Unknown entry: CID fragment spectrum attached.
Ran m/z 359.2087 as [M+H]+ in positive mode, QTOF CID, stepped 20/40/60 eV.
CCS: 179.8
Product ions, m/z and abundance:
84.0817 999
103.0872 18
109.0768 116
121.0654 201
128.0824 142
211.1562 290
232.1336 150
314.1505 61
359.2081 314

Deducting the [M+H]+ adduct from the precursor gives 359.2087 - 1.0073 = 358.2014 Da.
Q: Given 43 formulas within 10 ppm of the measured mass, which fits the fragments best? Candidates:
C12H26N10OS +0.7 ppm, 100%
C19H26N4O3 +2.6 ppm, 100%
C17H23FN8 -4.3 ppm, 100%
C14H27ClN8O +5.0 ppm, 100%
C13H27N8O2P +5.5 ppm, 100%
Fragments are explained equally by C19H26N4O3 and C17H23FN8; identified formula C19H26N4O3 (+2.6 ppm, RDBE 9).
Diagnostic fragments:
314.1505 C17H20N3O3+, loss of dimethylamine or ethylamine (C2H7N)
232.1336 C14H18NO2+, loss of C5H9N3O
211.1562 C10H19N4O+, loss of C9H8O2
128.0824 C5H10N3O+, loss of C14H17NO2
121.0654 C8H9O+, loss of C11H18N4O2; methoxybenzyl
109.0768 C6H9N2+, loss of C13H18N2O3
84.0817 C5H10N+, loss of C14H17N3O3; tetrahydropyridinium (piperidine type)
Give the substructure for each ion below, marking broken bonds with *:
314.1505 *Cc1nnc(C2CCCCN2C(=O)Cc2ccc(OC)cc2)o1
232.1336 *C1CCCCN1C(=O)Cc1ccc(OC)cc1
211.1562 *N1CCCCC1c1nnc(CN(C)C)o1
128.0824 *c1nnc(CN(C)C)o1
Result: 1-(2-{5-[(dimethylamino)methyl]-1,3,4-oxadiazol-2-yl}piperidin-1-yl)-2-(4-methoxyphenyl)ethan-1-one | C19H26N4O3 | COc1ccc(CC(=O)N2CCCCC2c2nnc(CN(C)C)o2)cc1
